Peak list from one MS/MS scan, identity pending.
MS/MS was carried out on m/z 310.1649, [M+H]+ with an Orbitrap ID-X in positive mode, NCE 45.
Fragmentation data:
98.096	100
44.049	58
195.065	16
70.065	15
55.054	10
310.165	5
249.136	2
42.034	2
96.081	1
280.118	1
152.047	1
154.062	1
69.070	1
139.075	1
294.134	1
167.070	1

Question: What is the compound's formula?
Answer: C16H23NO5
Question: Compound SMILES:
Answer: COc1cc(C(=O)OC2CCN(C)CC2)cc(OC)c1OC
